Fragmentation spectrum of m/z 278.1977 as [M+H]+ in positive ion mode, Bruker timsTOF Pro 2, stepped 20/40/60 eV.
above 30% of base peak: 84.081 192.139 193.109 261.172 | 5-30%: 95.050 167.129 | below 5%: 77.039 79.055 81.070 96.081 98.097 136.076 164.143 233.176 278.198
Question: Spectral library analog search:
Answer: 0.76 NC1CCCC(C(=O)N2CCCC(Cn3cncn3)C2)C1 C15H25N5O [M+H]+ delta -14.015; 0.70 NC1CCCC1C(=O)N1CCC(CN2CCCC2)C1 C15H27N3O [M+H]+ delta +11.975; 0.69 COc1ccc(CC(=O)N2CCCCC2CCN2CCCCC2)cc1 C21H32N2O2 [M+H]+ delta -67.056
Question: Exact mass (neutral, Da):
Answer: 277.1903
Question: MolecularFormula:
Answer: C14H23N5O
Question: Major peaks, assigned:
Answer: 261.172 C14H21N4O+, 193.109 C9H13N4O+, 192.139 C12H18NO+, 167.129 C8H15N4+, 84.081 C5H10N+
Question: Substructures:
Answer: amide; primary amine; piperidine
Question: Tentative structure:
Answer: CC(N)(C(=O)N1CCCC(Cn2cncn2)C1)C1CC1
